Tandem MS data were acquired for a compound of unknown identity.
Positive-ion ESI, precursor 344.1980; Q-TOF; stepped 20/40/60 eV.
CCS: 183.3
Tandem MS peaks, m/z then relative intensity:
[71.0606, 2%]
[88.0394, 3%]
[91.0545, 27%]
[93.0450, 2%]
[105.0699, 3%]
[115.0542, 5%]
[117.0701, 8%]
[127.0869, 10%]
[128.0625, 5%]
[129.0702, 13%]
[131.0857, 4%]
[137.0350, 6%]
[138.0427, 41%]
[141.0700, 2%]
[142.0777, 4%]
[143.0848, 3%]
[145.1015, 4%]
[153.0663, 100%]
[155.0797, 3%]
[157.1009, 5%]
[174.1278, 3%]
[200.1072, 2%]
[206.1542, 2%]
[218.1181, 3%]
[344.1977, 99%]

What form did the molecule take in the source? [M+H]+. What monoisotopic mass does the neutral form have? 343.1896. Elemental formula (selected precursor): C19H26N3O3+. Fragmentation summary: 153.0663 C7H9N2O2+, 138.0427 C6H6N2O2+, 129.0702 C10H9+, 127.0869 C6H11N2O+, 91.0545 C7H7+. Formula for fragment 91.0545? C7H7+. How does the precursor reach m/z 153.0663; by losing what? C12H17NO. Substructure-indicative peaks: 91.0545 = benzyl/tropylium. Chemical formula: C19H25N3O3. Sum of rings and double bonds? 9. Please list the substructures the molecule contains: amide, alcohol, methoxy, benzene ring, piperidine, pyrazole. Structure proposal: c1ccccc1C1CCN(C(=O)c2c(C)nn(C)c2OC)CC1CO.
